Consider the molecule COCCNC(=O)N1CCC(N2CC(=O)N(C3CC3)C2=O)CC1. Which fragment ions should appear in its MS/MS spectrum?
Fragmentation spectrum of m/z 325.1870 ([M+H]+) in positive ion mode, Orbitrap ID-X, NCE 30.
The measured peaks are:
STRONG [above 30% of base peak]: m/z 224.1394 [C11H18N3O2+]; 250.1186 [C12H16N3O3+]; 293.1611 [C14H21N4O3+]
MEDIUM [5-30%]: m/z 84.0805 [C5H10N+]; 139.0864 [C7H11N2O+]; 141.0656 [C6H9N2O2+]; 167.0814 [C8H11N2O2+]; 179.0815 [C9H11N2O2+]; 222.0873 [C10H12N3O3+]; 268.1293 [C12H18N3O4+]; 325.1863 [C15H25N4O4+]
WEAK [below 5%]: m/z 67.0540 [C5H7+]
